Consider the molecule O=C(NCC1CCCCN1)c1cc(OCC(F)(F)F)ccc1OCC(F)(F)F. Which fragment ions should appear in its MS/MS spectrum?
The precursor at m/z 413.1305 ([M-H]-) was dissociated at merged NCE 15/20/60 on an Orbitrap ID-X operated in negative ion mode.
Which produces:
69.0340 6 C4H5O-
125.0239 9
135.0078 6
146.0240 15
159.0317 26
174.0185 6
179.0818 6
192.0092 34
241.0974 6
269.0919 9
270.1001 100
290.1064 87
313.0988 6
333.1044 5 C12H15F6N2O2-
353.1109 48 C17H16F3N2O3-
373.1170 39 C17H17F4N2O3-
